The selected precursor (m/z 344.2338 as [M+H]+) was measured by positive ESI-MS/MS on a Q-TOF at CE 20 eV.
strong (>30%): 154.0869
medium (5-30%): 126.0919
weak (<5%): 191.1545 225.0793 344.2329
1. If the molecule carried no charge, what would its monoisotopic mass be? 343.2260
2. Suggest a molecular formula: C20H29N3O2
3. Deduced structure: Cc1ccccc1NC1CCN(C(=O)CN2CCCCCC2=O)CC1
